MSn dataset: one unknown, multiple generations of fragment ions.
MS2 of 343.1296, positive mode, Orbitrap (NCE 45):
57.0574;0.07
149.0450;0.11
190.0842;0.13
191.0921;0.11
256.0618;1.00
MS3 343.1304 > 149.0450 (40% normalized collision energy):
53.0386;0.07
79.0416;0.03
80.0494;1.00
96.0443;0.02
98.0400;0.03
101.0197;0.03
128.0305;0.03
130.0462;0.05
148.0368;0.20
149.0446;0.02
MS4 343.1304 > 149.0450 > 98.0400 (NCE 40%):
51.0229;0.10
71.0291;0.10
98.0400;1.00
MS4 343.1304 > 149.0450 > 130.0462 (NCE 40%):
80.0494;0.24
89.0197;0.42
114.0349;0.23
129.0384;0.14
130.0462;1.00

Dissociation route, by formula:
C13H22F3N2O3S+ -(C7H16NO3S)-> C6H6F3N+ -(F)-> C6H6F2N+
{"adduct": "[M+H]+", "formula": "C13H21F3N2O3S", "smiles": "CC(C)NC(=O)CN1CC2C(C(F)(F)F)(CCCS2(=O)=O)C1"}
